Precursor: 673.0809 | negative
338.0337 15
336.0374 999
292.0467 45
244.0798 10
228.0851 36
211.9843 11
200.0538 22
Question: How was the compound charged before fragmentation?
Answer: [2M-H]-
Question: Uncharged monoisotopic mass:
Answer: 337.0442
Question: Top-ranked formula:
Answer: C15H15NO4S2
Question: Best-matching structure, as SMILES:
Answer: O=C(O)C1CC2CCC1N2S(=O)(=O)c1csc2ccccc12
Question: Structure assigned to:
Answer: 7-(1-benzothiophene-3-sulfonyl)-7-azabicyclo[2.2.1]heptane-2-carboxylic acid
Question: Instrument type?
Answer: Bruker timsTOF Pro 2
Question: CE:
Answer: stepped 20/40/60 eV
Question: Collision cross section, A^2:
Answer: 237.6
